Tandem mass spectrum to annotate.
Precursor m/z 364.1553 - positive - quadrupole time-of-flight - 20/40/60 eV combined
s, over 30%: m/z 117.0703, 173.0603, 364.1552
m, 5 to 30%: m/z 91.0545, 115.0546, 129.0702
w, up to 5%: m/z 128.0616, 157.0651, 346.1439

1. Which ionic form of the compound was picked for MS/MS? [M+H]+
2. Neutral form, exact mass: 363.1471
3. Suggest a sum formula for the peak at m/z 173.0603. C11H9O2+
4. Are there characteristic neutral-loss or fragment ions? 91.0545 = benzyl/tropylium
5. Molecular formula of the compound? C22H21NO4
6. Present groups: carboxylic acid, amide, benzene ring, pyrrolidine, furan
7. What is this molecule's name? (3S,4R)-1-(5,6-dimethyl-1-benzofuran-2-carbonyl)-4-phenylpyrrolidine-3-carboxylic acid
8. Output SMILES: Cc1cc2cc(C(=O)N3CC(C(=O)O)C(c4ccccc4)C3)oc2cc1C
